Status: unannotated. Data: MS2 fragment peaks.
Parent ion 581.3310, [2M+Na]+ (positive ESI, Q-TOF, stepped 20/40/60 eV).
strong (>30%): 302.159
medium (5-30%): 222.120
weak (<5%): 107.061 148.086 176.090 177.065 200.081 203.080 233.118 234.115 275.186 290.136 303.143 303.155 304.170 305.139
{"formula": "C13H21N5O2", "smiles": "C1CN(Cc2cc[nH]n2)CC2NC(=O)N(CCOC)C12"}
